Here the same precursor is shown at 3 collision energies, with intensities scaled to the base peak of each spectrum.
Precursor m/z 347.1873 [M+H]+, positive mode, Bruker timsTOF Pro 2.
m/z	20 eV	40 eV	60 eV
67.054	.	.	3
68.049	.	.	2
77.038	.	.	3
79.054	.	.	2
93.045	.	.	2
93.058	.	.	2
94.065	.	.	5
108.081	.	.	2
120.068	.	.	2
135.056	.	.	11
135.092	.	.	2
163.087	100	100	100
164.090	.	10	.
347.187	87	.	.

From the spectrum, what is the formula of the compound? C21H22N4O. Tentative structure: Cn1nc(C(=O)Nc2ccccc2Cc2cccnc2)c2c1CCCC2.
